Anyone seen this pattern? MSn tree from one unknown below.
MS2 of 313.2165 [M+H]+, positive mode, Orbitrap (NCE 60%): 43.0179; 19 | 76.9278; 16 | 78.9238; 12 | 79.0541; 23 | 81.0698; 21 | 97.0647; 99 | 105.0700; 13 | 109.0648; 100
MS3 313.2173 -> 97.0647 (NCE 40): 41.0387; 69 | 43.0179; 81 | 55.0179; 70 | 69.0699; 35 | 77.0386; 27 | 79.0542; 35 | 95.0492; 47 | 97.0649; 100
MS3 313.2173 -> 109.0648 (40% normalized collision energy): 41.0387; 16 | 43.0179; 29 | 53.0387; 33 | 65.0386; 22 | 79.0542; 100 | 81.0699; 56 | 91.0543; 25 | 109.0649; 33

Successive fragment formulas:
C21H29O2+ -(C15H20O)-> C6H9O+
C21H29O2+ -(C14H20O)-> C7H9O+
1. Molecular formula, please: C21H28O2
2. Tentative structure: CC(=O)C1=CCC2C3CCC4=CC(=O)CCC4(C)C3CCC12C
3. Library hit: 16-Dehydroprogesterone
